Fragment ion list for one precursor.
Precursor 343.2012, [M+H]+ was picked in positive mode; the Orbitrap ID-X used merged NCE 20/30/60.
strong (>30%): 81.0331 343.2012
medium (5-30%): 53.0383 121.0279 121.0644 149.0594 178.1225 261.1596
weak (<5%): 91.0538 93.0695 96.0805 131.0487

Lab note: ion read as [M+H]+, so M = 343.2012 - 1.0073 = 342.1939 Da.
Of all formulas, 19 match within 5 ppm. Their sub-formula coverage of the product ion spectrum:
C20H26N2O3 -1.2 ppm, 100%
C15H27ClN6O +1.3 ppm, 94%
C14H27N6O2P +1.8 ppm, 100%
C13H26N8OS -3.2 ppm, 96%
C13H23FN8O2 +3.3 ppm, 100%
Parsimony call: C20H26N2O3 (-1.2 ppm, RDBE 9) beats C14H27N6O2P, which covers the fragments equally but needs more heteroatom kinds.
Reading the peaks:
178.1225 C11H16NO+, loss of C9H11NO2
149.0594 C9H9O2+, loss of C11H18N2O
121.0644 C8H9O+, loss of C12H18N2O2
81.0331 C5H5O+, loss of C15H22N2O2
53.0383 C4H5+, loss of C16H22N2O3
Substructures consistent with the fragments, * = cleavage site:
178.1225 *CC1CCN(Cc2ccco2)CC1
149.0594 *C(=O)c1ccccc1OCC
121.0644 *c1ccccc1OCC
81.0331 *Cc1ccco1
Note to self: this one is CCOc1ccccc1C(=O)NCC1CCN(Cc2ccco2)CC1, C20H26N2O3.
